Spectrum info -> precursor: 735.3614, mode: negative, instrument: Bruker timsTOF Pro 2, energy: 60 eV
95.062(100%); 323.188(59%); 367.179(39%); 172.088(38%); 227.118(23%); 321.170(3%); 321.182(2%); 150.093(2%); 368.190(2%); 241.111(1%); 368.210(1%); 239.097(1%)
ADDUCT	[2M-H]-
FORMULA	C20H24N4O3
FRAGMENTS	367.179 C20H23N4O3-, 323.188 C19H23N4O-, 227.118 C14H15N2O-, 172.088 C10H10N3-, 95.062 C5H7N2-
NAME	1-[6-(3,5-dimethyl-1H-pyrazol-1-yl)pyridine-3-carbonyl]-octahydro-1H-indole-2-carboxylic acid
SMILES	Cc1cc(C)n(-c2ccc(C(=O)N3C(C(=O)O)CC4CCCCC43)cn2)n1
